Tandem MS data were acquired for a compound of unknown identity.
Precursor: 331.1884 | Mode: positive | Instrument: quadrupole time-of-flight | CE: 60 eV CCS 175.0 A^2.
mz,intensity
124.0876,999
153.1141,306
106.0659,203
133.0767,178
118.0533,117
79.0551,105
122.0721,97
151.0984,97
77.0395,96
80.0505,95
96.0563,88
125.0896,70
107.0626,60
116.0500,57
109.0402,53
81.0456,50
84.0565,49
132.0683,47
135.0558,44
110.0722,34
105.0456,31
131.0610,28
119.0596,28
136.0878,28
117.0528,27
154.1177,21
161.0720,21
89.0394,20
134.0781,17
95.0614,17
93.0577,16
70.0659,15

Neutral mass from [M+H]+: 331.1884 - 1.0073 = 330.1811 Da.
Elemental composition C16H22N6O2 (+2.1 ppm, RDBE 9), picked from 37 formulas within 10 ppm.
Going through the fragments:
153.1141 C7H13N4+, loss of C9H10N2O2
151.0984 C7H11N4+, loss of C9H12N2O2
133.0767 C8H9N2+, loss of C8H14N4O2
124.0876 C6H10N3+, loss of C10H13N3O2
122.0721 C6H8N3+, loss of C10H15N3O2
118.0533 C7H6N2+, loss of C9H17N4O2
106.0659 C7H8N+, loss of C9H15N5O2
For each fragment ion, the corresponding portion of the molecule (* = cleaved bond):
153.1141 *N1CCC(c2n[nH]c(C)n2)C1
151.0984 *N1CCC(c2n[nH]c(C)n2)C1
All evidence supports C16H22N6O2 with the connectivity Cc1nc(C2CCN(C(=O)c3c[nH]nc3C3CCOCC3)C2)n[nH]1.
